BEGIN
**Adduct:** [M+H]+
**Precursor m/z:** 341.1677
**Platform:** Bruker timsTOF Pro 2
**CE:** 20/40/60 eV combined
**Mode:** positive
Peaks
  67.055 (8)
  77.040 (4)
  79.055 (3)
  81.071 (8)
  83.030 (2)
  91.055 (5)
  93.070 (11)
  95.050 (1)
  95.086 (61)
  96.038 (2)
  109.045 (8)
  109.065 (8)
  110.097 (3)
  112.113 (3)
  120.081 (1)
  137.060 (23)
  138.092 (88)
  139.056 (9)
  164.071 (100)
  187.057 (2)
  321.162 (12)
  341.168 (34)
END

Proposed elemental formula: C17H22F2N2O3
Elucidated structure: C12CCCC1CCN2C(=O)NCc1cc(OC)ccc1OC(F)F
